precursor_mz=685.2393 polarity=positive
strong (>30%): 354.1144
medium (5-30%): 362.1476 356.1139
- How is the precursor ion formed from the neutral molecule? [2M+Na]+
- exact_mass_neutral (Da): 331.1242
- Proposed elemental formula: C18H21NO3S
- Looking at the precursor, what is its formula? C36H42N2NaO6S2+
- MS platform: Bruker timsTOF Pro 2
- Which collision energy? 40 eV
- Collision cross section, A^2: 263.9
